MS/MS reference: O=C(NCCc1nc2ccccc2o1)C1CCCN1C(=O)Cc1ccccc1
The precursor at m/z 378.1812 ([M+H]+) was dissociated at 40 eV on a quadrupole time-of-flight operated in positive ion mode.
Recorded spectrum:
215.118	7
188.108	9
163.087	4
149.033	7
146.061	43
134.061	2
115.087	3
91.054	14
70.065	100
Collision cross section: 183.2
